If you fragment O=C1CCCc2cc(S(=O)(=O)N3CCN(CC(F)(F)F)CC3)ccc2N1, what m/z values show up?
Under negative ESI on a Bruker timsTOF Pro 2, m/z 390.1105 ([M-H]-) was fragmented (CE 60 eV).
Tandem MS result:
117.058 17
131.037 34 C8H5NO-
147.032 13
159.069 100 C10H9NO-
175.064 13
180.013 7 C8H6NO2S-
CCS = 188.4
